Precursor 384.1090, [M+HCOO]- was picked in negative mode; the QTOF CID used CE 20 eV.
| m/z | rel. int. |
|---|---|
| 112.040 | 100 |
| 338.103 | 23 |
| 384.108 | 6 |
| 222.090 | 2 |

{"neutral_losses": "CH2O2 (formic acid from the adduct) to 338.103", "formula": "C14H18ClN5O3", "smiles": "CNC(=O)C1CC(=O)N(C2CN(C(=O)c3c(Cl)cnn3C)C2)C1"}
